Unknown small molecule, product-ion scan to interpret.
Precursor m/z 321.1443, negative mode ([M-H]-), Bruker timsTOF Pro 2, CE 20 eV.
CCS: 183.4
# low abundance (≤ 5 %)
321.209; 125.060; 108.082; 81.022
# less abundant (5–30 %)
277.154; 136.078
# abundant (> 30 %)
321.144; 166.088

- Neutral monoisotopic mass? 322.1529
- Parent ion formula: C16H21N2O5-
- Which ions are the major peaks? 277.154 C15H21N2O3-; 166.088 C9H12NO2-; 136.078 C8H10NO-; 81.022 C4H3NO-
- Which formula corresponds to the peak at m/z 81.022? C4H3NO-
- From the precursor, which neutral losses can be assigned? CO2 (carbon dioxide) to 277.154
- State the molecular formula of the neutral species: C16H22N2O5
- RDBE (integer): 7
- Substructure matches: carboxylic acid; amide; piperidine
- Any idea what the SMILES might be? Cc1cc(C2(C(=O)N3CCCC(C(=O)O)C3)CCOCC2)on1
